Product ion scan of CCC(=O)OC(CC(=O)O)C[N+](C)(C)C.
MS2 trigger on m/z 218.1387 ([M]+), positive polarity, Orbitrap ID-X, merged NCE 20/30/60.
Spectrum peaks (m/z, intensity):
57.0332,10% <C3H5O+>
60.0805,9% <C3H10N+>
84.0804,2% <C5H10N+>
85.0280,100% <C4H5O2+>
144.1016,2% <C7H14NO2+>
159.0650,13% <C7H11O4+>
218.1385,26% <C10H20NO4+>
